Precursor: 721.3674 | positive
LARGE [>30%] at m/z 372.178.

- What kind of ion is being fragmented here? [2M+Na]+
- Formula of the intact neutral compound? C19H27NO5
- Instrument: Bruker timsTOF Pro 2
- Which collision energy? 40 eV
- Collision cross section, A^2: 258.2
